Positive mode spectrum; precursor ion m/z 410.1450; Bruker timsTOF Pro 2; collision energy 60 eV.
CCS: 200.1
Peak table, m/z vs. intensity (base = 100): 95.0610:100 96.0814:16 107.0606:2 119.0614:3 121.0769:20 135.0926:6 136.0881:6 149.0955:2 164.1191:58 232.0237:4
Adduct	[M+H]+
Formula	C21H20FN5OS
Smiles	n1cc[nH]c1C1CCCN(Cc2nc3cc(-c4ccc(F)cc4)sc3c(=O)[nH]2)C1
